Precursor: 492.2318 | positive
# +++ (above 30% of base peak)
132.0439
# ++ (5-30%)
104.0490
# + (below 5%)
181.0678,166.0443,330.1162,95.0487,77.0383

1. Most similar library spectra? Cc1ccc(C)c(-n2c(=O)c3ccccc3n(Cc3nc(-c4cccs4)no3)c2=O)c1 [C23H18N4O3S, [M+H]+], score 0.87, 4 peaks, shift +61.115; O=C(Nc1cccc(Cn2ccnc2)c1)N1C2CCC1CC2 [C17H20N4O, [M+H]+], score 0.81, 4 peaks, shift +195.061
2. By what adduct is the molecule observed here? [M+H]+
3. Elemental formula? C28H33N3O3S
4. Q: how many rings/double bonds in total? 14
5. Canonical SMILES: CC(C)(C)c1ccc(S(=O)(=O)NCc2ccc(C(=O)N3CCN(c4ccccc4)CC3)cc2)cc1
6. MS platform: Orbitrap ID-X
7. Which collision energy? 60% (normalized)
